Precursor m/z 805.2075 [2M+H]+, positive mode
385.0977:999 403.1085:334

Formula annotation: C18H18N4O5S. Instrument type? Bruker timsTOF Pro 2. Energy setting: 20 eV. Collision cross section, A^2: 276.4.
